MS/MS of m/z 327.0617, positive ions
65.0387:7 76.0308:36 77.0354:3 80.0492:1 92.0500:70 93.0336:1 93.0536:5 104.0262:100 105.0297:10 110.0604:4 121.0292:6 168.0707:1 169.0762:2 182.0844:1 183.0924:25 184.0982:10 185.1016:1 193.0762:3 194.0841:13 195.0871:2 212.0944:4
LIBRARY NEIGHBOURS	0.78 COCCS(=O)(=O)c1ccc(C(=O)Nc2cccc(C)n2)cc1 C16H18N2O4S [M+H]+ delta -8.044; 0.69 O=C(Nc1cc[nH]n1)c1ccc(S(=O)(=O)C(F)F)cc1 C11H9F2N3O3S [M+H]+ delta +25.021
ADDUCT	[M+H]+
NEUTRAL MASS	326.0537
CANDIDATE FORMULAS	C14H12F2N2O3S (+2.3 ppm), C11H19ClF4S2 (-2.6 ppm), C11H11ClN6O4 (+4.3 ppm), C10H18ClF3O4S (-6.8 ppm), C9H15FN4O4S2 (+7.8 ppm); 101 CHNOPSFCl formulas within 10 ppm
FORMULA	C14H12F2N2O3S
FRAGMENTS	104.0262 C7H4O+; 92.0500 C6H6N+; 76.0308 C6H4+
GROUPS	amide; sulfone; benzene ring; pyridine
SMILES	FC(F)S(=O)(=O)c1ccc(C(=O)Nc2cccc(C)n2)cc1
INSTRUMENT	Bruker timsTOF Pro 2
COLLISION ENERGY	60 eV
CCS	175.9
